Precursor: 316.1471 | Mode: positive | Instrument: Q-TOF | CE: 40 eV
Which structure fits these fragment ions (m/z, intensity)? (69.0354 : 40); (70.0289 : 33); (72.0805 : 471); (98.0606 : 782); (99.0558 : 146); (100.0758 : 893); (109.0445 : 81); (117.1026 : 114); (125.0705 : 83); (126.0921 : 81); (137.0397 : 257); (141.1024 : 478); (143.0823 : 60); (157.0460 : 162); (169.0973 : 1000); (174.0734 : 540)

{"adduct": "[M+H]+", "formula": "C14H19F2N3O3", "smiles": "CC(C)(CNC(=O)NCCOc1ccc(F)c(F)c1)C(N)=O"}
